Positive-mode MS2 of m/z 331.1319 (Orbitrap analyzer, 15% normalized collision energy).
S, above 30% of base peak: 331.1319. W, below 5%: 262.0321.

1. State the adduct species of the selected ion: [M+H]+
2. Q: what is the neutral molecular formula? C17H19ClN4O
3. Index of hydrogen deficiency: 10
